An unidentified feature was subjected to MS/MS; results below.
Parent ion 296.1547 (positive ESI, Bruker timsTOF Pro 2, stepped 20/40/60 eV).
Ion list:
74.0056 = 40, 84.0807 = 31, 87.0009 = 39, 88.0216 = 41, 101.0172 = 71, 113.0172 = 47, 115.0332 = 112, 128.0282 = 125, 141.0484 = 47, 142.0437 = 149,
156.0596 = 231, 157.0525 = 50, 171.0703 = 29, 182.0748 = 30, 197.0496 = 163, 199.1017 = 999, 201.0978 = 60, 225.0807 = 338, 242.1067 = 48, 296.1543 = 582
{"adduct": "[M+H]+", "formula": "C13H21N5OS", "smiles": "N(CC1CC1)C(=O)N1CCCN(c2nc(C)ns2)CC1"}
